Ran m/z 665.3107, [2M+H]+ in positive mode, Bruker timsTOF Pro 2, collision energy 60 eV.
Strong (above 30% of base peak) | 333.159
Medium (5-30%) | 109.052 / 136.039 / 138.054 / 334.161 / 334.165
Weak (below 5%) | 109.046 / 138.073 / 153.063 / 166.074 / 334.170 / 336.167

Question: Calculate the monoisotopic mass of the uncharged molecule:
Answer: 332.1525
Question: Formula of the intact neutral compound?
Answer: C21H20N2O2
Question: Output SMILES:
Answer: Cn1cc(C(=O)NCC(c2ccccc2)c2ccccc2)ccc1=O
